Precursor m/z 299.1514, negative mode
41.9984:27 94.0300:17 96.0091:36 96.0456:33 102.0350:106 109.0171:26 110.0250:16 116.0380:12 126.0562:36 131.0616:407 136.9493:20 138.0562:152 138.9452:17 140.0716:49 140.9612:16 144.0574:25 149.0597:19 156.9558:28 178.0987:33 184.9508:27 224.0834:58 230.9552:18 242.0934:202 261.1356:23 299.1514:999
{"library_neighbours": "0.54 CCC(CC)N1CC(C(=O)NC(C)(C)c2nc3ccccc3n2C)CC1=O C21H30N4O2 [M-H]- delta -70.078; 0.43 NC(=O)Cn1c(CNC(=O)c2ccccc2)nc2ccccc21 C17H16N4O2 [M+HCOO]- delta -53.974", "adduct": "[M-H]-", "neutral_mass": "300.1586", "candidate_formulas": "C16H20N4O2 (+0.2 ppm), C12H25FO7 (+0.8 ppm), C10H26Cl2N6 (-3.1 ppm); 13 CHNOPSFCl formulas within 5 ppm", "formula": "C16H20N4O2", "fragments": "242.0934 C13H12N3O2-; 224.0834 C13H10N3O-; 140.0716 C7H10NO2-; 138.0562 C7H8NO2-; 131.0616 C8H7N2-; 126.0562 C6H8NO2-; 102.0350 C7H4N-; 96.0091 C4H2NO2-", "diagnostic_ions": "41.9984 = cyanate", "smiles": "CCN1CC(C(=O)NCc2nc3ccccc3n2C)CC1=O", "instrument": "Orbitrap ID-X, MSn scans merged into one pseudo-MS2", "collision_energy": "NCE 20/40/45/60 merged"}
